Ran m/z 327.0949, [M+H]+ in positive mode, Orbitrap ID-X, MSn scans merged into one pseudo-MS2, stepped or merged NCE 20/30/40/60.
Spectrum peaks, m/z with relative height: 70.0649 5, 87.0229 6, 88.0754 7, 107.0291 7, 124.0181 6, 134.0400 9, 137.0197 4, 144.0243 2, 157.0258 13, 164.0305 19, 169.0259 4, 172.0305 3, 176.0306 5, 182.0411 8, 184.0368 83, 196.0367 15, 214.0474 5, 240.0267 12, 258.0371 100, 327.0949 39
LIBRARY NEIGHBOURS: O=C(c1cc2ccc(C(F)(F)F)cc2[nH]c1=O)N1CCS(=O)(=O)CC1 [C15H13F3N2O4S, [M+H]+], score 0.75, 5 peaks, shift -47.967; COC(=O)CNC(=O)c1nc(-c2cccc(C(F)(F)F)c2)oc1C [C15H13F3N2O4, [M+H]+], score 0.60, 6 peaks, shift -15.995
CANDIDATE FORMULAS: C21H14N2S (-0.4 ppm), C15H13F3N2O3 (-0.6 ppm), C13H24ClO3PS (+1.2 ppm), C12H17ClF6O (+1.3 ppm), C17H17ClF2O2 (-2.7 ppm); 43 CHNOPSFCl formulas within 5 ppm
FORMULA: C15H13F3N2O3
RDBE: 9
GROUPS: amide; alcohol; benzene ring; pyridine; trifluoromethyl
SMILES: CC1(O)CN(C(=O)c2cc3ccc(C(F)(F)F)cc3[nH]c2=O)C1
